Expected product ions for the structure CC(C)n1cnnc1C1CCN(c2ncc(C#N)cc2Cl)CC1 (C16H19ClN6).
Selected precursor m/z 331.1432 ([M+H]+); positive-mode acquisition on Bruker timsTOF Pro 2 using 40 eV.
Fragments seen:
# abundant, above 30% of base peak
166.0174, 136.0875, 289.0973, 124.0874, 218.0488
# less abundant, 5-30%
287.0818, 108.0561, 109.0765
